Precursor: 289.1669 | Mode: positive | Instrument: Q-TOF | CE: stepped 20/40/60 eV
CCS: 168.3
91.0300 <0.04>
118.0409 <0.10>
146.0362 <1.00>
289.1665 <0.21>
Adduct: [M+H]+
Formula: C15H20N4O2
Precursor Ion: C15H21N4O2+
Rdbe: 8
Groups: amide, pyrrolidine, pyrazole, pyrimidine
Smiles: CC(C)COC1CCN(C(=O)c2cnn3cccnc23)C1
